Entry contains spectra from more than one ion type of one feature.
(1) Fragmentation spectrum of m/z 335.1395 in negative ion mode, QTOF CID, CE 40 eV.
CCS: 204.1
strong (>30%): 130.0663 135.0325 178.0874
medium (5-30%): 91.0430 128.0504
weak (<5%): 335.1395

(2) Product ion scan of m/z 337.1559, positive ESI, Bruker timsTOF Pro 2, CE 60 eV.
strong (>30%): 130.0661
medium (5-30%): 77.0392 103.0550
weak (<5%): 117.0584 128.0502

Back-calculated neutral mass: 336.1468 from 335.1395 as [M-H]-; 336.1486 from 337.1559 as [M+H]+.
Question: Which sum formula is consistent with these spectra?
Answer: C20H20N2O3
Question: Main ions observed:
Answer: from the [M-H]- precursor, 178.0874 C10H12NO2-; 135.0325 C7H5NO2-; 130.0663 C9H8N-; 128.0504 C9H6N-; 91.0430 C6H5N-
Question: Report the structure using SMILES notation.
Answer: CCCOC(=O)c1ccc(NC(=O)Cc2c[nH]c3ccccc23)cc1
Question: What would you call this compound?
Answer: propyl 4-[2-(1H-indol-3-yl)acetamido]benzoate
